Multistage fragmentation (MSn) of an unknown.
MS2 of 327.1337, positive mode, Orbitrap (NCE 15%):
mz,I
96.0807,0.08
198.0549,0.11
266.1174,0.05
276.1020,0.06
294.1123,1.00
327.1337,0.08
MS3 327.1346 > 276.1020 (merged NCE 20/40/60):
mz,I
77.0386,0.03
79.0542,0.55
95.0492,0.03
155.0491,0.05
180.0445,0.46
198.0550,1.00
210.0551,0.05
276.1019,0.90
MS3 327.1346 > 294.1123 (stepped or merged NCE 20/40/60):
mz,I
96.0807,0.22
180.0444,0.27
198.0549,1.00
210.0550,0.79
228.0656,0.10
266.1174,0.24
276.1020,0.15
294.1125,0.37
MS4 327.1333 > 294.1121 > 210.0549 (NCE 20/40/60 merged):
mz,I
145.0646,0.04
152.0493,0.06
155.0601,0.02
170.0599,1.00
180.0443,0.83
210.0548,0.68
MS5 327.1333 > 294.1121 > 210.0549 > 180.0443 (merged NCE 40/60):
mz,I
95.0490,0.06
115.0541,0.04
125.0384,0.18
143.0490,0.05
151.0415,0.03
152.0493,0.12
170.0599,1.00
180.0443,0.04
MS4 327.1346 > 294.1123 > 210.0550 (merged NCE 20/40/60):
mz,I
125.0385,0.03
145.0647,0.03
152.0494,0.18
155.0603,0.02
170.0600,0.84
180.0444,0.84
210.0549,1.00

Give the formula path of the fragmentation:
C18H19N2O4+ -(H5NO2)-> C18H14NO2+
C18H19N2O4+ -(H3NO)-> C18H16NO3+ -(C5H8O)-> C13H8NO2+ -(CH2O)-> C12H6NO+
Adduct: [M+H]+
Formula: C18H18N2O4
Class: Organoheterocyclic compounds > Isoquinolines and derivatives > Isoquinolones and derivatives
Smiles: O=C(CCCCCN1C(=O)c2cccc3cccc(c23)C1=O)NO
Name: scriptaid
